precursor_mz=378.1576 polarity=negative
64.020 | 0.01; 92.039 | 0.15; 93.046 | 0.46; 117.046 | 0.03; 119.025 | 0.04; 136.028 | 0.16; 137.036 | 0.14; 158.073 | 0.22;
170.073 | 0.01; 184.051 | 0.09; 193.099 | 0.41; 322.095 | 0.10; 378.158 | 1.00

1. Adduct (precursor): [M-H]-
2. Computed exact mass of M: 379.1644
3. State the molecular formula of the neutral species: C20H21N5O3
4. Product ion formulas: 193.099 C10H13N2O2-; 158.073 C9H8N3-; 93.046 C5H5N2-
5. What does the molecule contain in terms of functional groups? ester; amide; pyridine; pyrazole
6. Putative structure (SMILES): Cc1c(C(=O)Nc2cncc(C(=O)OC(C)(C)C)c2)cnn1-c1ccccn1
7. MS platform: Bruker timsTOF Pro 2
8. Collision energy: stepped 20/40/60 eV
9. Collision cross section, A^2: 204.4
